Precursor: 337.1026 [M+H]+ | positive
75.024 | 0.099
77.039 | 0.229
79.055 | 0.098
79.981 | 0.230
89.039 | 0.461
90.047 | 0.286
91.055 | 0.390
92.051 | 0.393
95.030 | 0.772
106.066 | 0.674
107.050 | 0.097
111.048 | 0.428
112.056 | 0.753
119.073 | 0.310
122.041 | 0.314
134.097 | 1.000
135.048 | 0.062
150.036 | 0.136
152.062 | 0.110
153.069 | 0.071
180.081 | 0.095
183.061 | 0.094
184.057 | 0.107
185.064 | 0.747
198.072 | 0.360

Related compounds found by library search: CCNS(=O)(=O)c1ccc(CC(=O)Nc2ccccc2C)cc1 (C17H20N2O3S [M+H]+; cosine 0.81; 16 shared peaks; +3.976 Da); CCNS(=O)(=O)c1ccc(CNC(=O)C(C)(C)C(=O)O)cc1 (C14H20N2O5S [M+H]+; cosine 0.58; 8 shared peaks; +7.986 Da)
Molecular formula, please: C16H17FN2O3S
What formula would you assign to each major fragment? 198.072 C13H9FN+; 122.041 C7H5FN+; 112.056 C6H7FN+; 106.066 C7H8N+; 95.030 C6H4F+; 91.055 C7H7+; 90.047 C7H6+; 79.981 H2NO2S+
Diagnostic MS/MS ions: 91.055 = benzyl/tropylium
What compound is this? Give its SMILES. CCNS(=O)(=O)c1ccc(CC(=O)Nc2cccc(F)c2)cc1
MS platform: Bruker timsTOF Pro 2
Collision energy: 60 eV
CCS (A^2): 186.4
